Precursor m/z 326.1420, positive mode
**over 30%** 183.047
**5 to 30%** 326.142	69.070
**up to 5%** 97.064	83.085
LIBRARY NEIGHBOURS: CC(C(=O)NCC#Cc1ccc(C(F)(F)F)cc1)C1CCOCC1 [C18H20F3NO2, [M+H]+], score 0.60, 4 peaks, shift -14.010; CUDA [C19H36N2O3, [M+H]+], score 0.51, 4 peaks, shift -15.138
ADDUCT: [M+H]+
FORMULA: C16H23NO4S
SMILES: Cc1ccc(CNC(=O)C2(C(C)C)COC2)cc1S(C)(=O)=O
INSTRUMENT: Orbitrap ID-X
COLLISION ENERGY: 20% (normalized)
